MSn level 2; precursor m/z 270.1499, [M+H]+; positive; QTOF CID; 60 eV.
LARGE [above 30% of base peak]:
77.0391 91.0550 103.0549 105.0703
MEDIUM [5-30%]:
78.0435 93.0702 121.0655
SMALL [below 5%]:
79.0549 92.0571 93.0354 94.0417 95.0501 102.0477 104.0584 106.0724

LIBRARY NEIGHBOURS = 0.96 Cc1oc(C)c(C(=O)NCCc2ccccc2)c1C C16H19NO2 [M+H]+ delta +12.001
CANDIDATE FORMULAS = C12H22F3NS (+0.4 ppm), C17H19NO2 (+3.9 ppm), C14H23NO2S (-8.6 ppm); 17 CHNOPSFCl formulas within 10 ppm
FORMULA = C17H19NO2
DIAGNOSTIC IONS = 91.0550 = benzyl/tropylium, 77.0391 = phenyl
SMILES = Cc1ccc(CC(=O)NCCc2ccc(O)cc2)cc1
